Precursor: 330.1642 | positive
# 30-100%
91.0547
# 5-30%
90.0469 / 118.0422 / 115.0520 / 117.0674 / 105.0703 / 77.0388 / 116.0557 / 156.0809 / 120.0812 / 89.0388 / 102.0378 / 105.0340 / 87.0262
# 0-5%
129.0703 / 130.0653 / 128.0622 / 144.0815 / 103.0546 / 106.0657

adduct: [M+H]+
candidate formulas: C18H23N3OS (+2.2 ppm), C10H19N9O4 (+2.8 ppm), C23H20FN (-3.2 ppm), C12H28ClN3O3S (+8.9 ppm); 39 CHNOPSFCl formulas within 10 ppm
formula: C18H23N3OS
fragments: 156.0809 C11H10N+; 120.0812 C8H10N+; 105.0340 C7H5O+; 102.0378 C4H8NS+; 91.0547 C7H7+; 90.0469 C7H6+; 89.0388 C7H5+; 77.0388 C6H5+
groups: amide; thioether; benzene ring; pyrazole
smiles: Cc1cc(C)n(Cc2ccc(C(=O)N3CCCSCC3)cc2)n1
instrument: Bruker timsTOF Pro 2
collision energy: 60 eV
ccs: 188.1
